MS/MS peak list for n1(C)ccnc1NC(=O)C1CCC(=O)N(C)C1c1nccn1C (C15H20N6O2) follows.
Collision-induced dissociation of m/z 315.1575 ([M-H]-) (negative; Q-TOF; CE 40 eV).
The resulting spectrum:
Small peaks (0-5%) | 150.068, 203.069, 131.060, 67.031, 192.117, 126.055
Mid-size peaks (5-30%) | 84.046, 135.092, 258.136, 218.092, 230.104, 81.046, 161.071, 133.076, 315.155, 233.106
Big peaks (30-100%) | 96.057, 81.033
